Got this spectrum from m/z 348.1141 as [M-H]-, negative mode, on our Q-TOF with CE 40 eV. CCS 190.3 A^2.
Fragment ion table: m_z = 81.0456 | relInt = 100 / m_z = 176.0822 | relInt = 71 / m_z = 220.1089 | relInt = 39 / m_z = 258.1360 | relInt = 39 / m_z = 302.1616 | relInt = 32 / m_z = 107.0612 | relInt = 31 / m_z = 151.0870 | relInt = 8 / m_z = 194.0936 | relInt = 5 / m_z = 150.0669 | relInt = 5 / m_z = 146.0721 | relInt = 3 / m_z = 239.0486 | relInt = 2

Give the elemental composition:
C15H19N5O3S
Write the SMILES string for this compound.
CCc1nnc2n1CCN(C(=O)c1ccc(C)c(S(N)(=O)=O)c1)C2
